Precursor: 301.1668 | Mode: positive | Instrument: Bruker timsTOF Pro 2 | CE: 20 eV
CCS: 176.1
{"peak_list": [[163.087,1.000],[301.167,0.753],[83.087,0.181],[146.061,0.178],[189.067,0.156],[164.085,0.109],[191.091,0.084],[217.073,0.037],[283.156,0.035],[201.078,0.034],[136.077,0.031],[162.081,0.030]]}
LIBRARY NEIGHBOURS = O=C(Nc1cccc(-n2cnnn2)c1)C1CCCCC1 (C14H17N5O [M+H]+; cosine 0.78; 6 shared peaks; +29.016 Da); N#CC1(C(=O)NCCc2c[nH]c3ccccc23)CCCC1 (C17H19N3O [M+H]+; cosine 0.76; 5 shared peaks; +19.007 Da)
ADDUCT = [M+H]+
FORMULA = C16H20N4O2
NEUTRAL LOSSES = H2O (water) to 283.156
GROUPS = amide; methoxy; benzene ring
SMILES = C=C(C)CC(C)C(=O)Nc1cn(-c2cccc(OC)c2)nn1
